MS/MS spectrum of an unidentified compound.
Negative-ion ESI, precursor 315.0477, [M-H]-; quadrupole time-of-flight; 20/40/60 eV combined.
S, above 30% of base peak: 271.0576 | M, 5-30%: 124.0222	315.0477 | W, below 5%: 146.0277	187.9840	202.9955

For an [M-H]- ion, the uncharged species has mass 315.0477 + 1.0073 = 316.0550 Da.
Entry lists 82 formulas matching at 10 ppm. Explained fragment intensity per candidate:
C9H12ClF3N4O3 -0.1 ppm, 100%
C8H12F3N4O4P +0.5 ppm, 100%
C12H16N2O4S2 -0.5 ppm, 100%
C10H10F2N6O2S -1.3 ppm, 100%
C7H8F4N6O4 +2.1 ppm, 100%
Equally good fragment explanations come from C12H16N2O4S2 and C7H8F4N6O4. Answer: C12H16N2O4S2, with -0.5 ppm error and RDBE 6.
Candidate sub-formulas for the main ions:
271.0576 C11H15N2O2S2-, loss of carbon dioxide (CO2)
202.9955 C6H7N2O2S2-, loss of C6H8O2
187.9840 C6H6NO2S2-, loss of C6H9NO2
146.0277 C5H8NO2S-, loss of C7H7NO2S
124.0222 C6H6NS-, loss of C6H9NO4S
Each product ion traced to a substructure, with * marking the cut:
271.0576 *C1CCCN(S(=O)(=O)c2cnc(C3CC3)s2)C1
202.9955 *N(*)S(=O)(=O)c1cnc(C2CC2)s1
187.9840 *S(=O)(=O)c1cnc(C2CC2)s1
146.0277 *C1CCCN(S(*)(=O)=O)C1
Identified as O=C(O)C1CCCN(S(=O)(=O)c2cnc(C3CC3)s2)C1 (molecular formula C12H16N2O4S2).
